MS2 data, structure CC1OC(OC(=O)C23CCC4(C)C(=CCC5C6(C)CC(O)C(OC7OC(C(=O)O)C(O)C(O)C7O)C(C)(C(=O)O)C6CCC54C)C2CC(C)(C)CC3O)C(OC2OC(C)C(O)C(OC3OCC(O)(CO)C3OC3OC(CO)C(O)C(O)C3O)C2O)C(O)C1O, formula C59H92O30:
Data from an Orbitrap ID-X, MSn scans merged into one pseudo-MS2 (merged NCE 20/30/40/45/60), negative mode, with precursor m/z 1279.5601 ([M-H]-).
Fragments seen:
{"masses": [41.0032, 43.0188, 44.9980, 55.0188, 57.0345, 67.0189, 71.0136, 72.9928, 73.0294, 85.0293, 101.0240, 103.0037, 113.0243, 193.0349],
 "heights": [11, 15, 15, 15, 19, 13, 28, 36, 25, 100, 31, 22, 73, 38]}
